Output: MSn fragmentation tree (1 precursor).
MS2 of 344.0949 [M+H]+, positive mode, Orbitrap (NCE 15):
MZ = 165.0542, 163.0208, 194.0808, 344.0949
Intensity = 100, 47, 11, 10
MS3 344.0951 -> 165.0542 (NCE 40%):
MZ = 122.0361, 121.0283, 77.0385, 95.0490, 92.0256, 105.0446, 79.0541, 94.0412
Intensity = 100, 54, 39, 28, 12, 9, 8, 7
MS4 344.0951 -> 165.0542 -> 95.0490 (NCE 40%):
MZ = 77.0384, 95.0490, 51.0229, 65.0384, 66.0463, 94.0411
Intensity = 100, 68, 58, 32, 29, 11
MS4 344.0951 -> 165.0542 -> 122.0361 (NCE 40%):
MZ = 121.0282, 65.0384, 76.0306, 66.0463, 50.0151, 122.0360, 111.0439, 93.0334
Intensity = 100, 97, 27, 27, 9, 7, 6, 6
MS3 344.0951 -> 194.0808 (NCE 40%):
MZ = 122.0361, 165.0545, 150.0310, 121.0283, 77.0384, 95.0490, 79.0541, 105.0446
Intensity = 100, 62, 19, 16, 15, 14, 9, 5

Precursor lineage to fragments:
C18H18NO4S+ -(C9H9NOS)-> C9H9O3+ -(C3H2O2)-> C6H7O+
C18H18NO4S+ -(C9H9NOS)-> C9H9O3+ -(C2H3O)-> C7H6O2+
C18H18NO4S+ -(C8H6OS)-> C10H12NO3+
Formula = C18H17NO4S
Name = N-{[4-(furan-3-yl)thiophen-2-yl]methyl}-2,3-dimethoxybenzamide
Smiles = COc1cccc(C(=O)NCc2cc(-c3ccoc3)cs2)c1OC
